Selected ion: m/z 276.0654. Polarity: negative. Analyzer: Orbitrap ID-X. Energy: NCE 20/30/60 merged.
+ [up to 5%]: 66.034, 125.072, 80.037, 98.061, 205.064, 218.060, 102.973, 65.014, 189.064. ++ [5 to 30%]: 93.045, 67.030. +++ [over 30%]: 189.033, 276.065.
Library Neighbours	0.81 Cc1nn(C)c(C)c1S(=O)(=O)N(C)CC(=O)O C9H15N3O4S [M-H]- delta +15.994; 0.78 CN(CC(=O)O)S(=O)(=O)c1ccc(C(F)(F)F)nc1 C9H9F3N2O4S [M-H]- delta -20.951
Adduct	[M-H]-
Neutral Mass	277.0732
Candidate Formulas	C12H11F4NO2 (+0.3 ppm), C10H8FN7O2 (+1.2 ppm), C9H15N3O5S (-2.0 ppm), C9H12F5NO3 (-3.8 ppm), C8H13FN5O3P (-4.8 ppm); 22 CHNOPSFCl formulas within 5 ppm
Formula	C9H15N3O5S
Precursor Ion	C9H14N3O5S-
Smiles	COCCn1cc(S(=O)(=O)N(C)CC(=O)O)cn1
